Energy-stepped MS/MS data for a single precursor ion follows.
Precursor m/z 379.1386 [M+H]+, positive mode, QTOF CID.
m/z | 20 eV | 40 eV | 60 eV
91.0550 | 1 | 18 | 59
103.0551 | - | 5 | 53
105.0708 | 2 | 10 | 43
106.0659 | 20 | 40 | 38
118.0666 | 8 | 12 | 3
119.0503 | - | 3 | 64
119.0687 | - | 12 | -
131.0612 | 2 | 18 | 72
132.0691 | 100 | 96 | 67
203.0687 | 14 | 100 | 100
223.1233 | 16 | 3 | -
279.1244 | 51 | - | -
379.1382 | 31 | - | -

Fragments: 279.1244 C16H15N4O+; 203.0687 C10H10F3O+
Formula: C18H17F3N4O2
Smiles: O=C(Cn1nnc2ccccc21)NCc1ccc(COCC(F)(F)F)cc1
